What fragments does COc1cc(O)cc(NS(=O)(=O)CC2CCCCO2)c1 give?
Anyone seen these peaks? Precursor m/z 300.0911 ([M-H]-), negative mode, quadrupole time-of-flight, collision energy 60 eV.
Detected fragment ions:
122.025	100
123.032	79
137.048	51
106.030	41
94.030	23
138.056	11
95.014	9
83.014	7
136.039	5
121.027	4
108.009	2
105.022	2
CCS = 171.0
